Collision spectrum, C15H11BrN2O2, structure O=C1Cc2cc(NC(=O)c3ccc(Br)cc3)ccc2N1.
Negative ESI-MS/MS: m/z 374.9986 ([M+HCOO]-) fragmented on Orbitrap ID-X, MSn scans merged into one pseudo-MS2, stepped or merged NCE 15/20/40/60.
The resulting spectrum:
strong (>30%): 78.9186 [Br-] 173.0352 [C9H5N2O2-] 328.9921 [C15H10BrN2O2-]
medium (5-30%): 41.9984 [CNO-]
